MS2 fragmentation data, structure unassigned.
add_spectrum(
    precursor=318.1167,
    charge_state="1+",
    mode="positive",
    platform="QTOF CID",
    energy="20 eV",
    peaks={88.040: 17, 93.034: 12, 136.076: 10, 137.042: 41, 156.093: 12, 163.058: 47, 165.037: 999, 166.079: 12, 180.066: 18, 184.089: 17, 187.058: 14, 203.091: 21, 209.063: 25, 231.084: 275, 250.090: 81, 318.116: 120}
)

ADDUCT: [M+H]+
FORMULA: C17H19NO3S
SMILES: CSc1ccc(C)c(C(=O)N2CCOC(c3ccco3)C2)c1
